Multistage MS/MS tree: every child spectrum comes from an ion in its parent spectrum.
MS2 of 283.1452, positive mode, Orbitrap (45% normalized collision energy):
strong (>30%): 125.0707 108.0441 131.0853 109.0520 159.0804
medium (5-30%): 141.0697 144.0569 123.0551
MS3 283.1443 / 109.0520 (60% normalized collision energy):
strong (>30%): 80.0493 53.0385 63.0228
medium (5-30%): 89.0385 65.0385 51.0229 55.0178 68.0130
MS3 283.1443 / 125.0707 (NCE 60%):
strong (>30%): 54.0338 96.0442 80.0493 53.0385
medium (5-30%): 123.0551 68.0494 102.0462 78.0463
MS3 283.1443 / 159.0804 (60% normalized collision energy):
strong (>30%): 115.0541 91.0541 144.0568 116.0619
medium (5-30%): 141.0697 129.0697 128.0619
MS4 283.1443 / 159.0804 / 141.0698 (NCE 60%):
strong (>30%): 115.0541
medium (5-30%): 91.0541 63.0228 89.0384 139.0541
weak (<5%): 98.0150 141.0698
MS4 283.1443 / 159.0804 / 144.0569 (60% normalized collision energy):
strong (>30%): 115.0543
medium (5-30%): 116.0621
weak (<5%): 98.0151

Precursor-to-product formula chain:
C17H19N2O2+, minus C11H12NO gives C6H7NO+
C17H19N2O2+, minus C11H10O gives C6H9N2O+
C17H19N2O2+, minus C6H8N2O gives C11H11O+, minus H2O gives C11H9+
C17H19N2O2+, minus C6H8N2O gives C11H11O+, minus CH3 gives C10H8O+
{"adduct": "[M+H]+", "formula": "C17H18N2O2", "smiles": "c1cccc(C2(C)CC2C(=O)NCc2cncc(O)c2)c1"}
